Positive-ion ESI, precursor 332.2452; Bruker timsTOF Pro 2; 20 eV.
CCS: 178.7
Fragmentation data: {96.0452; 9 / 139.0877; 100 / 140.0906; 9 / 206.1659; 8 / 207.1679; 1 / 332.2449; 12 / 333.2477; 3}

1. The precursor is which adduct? [M+H]+
2. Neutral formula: C18H29N5O
3. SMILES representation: c1nn(C)cc1C1C(CN(C)Cc2ncc(C)o2)CCCN1CC
